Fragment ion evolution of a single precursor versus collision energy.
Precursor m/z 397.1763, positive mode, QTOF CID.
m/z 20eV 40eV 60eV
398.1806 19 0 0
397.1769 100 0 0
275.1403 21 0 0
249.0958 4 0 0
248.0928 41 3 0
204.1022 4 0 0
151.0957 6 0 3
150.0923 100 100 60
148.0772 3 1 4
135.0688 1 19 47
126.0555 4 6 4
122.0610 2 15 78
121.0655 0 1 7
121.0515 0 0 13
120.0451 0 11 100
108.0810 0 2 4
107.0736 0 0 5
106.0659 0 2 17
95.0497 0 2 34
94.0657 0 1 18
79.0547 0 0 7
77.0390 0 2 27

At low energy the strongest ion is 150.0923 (C9H12NO+), but at high energy 120.0451 (C7H6NO+) outgrows it.
- Note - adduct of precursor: [M+H]+
- Peak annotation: 275.1403 C15H19N2O3+; 248.0928 C13H14NO4+; 150.0923 C9H12NO+; 135.0688 C8H9NO+; 122.0610 C7H8NO+; 120.0451 C7H6NO+; 106.0659 C7H8N+; 95.0497 C6H7O+
- what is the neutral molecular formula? C22H24N2O5
- Annotated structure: CCOc1ccccc1N1CC(C(=O)N2CCOc3cc(O)ccc3C2)CC1=O
